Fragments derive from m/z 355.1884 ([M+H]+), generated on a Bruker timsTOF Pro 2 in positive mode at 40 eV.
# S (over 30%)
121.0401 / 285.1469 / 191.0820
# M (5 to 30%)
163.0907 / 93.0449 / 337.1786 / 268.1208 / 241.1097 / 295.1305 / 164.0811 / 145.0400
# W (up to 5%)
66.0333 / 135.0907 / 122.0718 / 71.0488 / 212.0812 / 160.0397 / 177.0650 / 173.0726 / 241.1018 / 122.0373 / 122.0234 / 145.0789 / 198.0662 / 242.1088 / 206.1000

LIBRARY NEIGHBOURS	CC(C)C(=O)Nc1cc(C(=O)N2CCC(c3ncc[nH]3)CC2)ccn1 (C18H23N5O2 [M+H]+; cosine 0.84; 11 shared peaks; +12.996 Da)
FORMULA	C18H22N6O2
FRAGMENTS	191.0820 C10H11N2O2+; 121.0401 C6H5N2O+; 93.0449 C5H5N2+
GROUPS	amide; pyridine; piperazine
SMILES	CC(C)C(=O)Nc1cc(C(=O)N2CCN(c3cnccn3)CC2)ccn1
NAME	2-methyl-N-{4-[4-(pyrazin-2-yl)piperazine-1-carbonyl]pyridin-2-yl}propanamide
